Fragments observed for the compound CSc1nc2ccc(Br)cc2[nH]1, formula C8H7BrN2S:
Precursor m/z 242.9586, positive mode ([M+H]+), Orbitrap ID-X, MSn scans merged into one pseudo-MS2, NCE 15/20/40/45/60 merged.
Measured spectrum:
m/z;Relative intensity
44.9794;20
63.0229;41
78.0338;49
90.0338;45
94.9950;43
105.0447;218
122.0059;272
131.0603;71
149.0168;459
163.0325;24
164.0403;42
195.9631;62
227.9352;973
242.9586;1000
